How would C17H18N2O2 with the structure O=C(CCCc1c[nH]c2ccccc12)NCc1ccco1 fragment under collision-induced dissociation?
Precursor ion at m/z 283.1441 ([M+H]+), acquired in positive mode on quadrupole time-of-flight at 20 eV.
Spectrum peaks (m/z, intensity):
81.034 100
166.085 2
170.097 3
186.092 71
198.091 22
215.120 11
224.106 6
266.118 10
267.126 4
283.143 6
CCS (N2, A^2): 166.0
